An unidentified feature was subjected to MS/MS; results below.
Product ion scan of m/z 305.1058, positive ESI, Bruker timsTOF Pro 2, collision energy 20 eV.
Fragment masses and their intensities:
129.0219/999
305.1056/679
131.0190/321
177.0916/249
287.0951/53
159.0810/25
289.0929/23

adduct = [M+H]+
neutral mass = 304.0979
precursor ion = C16H18ClN2O2+
formula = C16H17ClN2O2
smiles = COc1ccc(CCCC(=O)Nc2ncccc2Cl)cc1
